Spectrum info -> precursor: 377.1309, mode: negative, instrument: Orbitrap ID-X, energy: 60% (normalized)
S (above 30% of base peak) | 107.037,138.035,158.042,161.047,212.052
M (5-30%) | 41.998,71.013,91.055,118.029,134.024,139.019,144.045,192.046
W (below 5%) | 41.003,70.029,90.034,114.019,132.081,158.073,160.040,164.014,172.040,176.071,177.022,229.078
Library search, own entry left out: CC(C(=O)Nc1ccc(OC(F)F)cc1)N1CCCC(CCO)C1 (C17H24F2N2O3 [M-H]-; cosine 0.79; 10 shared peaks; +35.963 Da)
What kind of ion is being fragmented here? [M-H]-
Q: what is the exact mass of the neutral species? 378.1391
Suggest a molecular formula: C19H20F2N2O4
Identify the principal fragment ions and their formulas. 161.047 C9H7NO2-, 144.045 C9H6NO-, 118.029 C7H4NO-, 107.037 C6H5NO-, 91.055 C7H7-
From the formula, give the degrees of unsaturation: 10
What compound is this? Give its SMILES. O=C(CC(NCCc1ccccc1)C(=O)O)Nc1ccc(OC(F)F)cc1
